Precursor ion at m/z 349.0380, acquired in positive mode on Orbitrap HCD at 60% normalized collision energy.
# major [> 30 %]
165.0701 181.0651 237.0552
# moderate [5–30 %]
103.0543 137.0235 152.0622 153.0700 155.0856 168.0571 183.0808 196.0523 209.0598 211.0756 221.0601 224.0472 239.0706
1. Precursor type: [M+H]+
2. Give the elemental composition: C16H12O7S
3. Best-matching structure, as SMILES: c1(O)ccc2c(=O)c(-c3ccc(OC)c(S(=O)(=O)O)c3)coc2c1
